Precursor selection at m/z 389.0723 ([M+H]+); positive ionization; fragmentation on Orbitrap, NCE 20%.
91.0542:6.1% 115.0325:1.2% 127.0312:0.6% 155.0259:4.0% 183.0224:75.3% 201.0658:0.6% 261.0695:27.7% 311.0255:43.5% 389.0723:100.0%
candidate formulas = C11H19Cl2FN6O2S (-0.3 ppm), C18H14F5O2P (-0.3 ppm), C19H17ClN2O3S (+0.5 ppm), C10H10F6N8S (-0.8 ppm), C20H18ClO4P (+4.9 ppm); 111 CHNOPSFCl formulas within 5 ppm
formula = C19H17ClN2O3S
precursor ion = C19H18ClN2O3S+
fragments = 311.0255 C13H12ClN2O3S+; 261.0695 C13H13N2O2S+; 183.0224 C7H7N2O2S+; 155.0259 C8H8ClO+; 91.0542 C7H7+
rdbe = 12
groups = thioether, benzene ring, pyrimidine, aryl chloride
smiles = O=c1[nH]c(SCCOc2ccc(Cl)cc2)nc(O)c1Cc1ccccc1
